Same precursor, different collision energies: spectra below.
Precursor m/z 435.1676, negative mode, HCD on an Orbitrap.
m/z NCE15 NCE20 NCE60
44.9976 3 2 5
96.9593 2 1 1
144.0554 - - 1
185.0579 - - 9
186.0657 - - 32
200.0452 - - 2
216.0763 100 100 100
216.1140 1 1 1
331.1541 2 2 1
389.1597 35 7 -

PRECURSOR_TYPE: [M+HCOO]-. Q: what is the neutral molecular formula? C22H22N4O3. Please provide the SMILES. c1cc2c(cc1NC(=O)Cn1c(-c3ccncc3)nc(COC)cc1=O)CCC2.
